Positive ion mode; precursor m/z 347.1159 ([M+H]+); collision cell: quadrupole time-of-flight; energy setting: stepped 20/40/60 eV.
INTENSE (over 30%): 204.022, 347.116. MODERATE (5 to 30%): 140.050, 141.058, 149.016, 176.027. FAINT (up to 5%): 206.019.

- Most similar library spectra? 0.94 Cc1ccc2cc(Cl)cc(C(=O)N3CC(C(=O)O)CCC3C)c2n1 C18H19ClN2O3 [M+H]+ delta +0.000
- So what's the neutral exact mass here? 346.1084
- Formula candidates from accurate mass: C18H19ClN2O3 (+0.6 ppm), C18H22Cl2F2 (+5.7 ppm), C19H14N4O3 (+5.9 ppm), C13H19FN4O4S (-7.2 ppm), C21H15FN2O2 (-9.1 ppm); 89 CHNOPSFCl formulas within 10 ppm
- Top-ranked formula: C18H19ClN2O3
- Structure, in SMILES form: Cc1ccc2cc(Cl)cc(C(=O)N3CCC(CC(=O)O)CC3)c2n1
